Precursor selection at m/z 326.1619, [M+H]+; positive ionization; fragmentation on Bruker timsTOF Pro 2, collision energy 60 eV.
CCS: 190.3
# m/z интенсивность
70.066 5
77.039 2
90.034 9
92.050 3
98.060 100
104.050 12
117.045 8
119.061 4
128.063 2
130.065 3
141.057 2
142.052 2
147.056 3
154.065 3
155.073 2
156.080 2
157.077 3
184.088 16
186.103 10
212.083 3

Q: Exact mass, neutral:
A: 325.1539
Q: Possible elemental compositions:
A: C17H19N5O2 (+2.3 ppm), C13H24FNO7 (+2.9 ppm), C16H24ClN3O2 (-3.3 ppm), C11H21F2N5O4 (-4.7 ppm); 31 CHNOPSFCl formulas within 10 ppm
Q: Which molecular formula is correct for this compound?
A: C17H19N5O2
Q: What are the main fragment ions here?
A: 186.103 C11H12N3+, 184.088 C11H10N3+, 104.050 C7H6N+, 98.060 C5H8NO+, 90.034 C6H4N+
Q: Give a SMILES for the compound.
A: C1C(=O)N(C)CC1NC(=O)c1ccc(-c2nc(C3CC3)n[nH]2)cc1
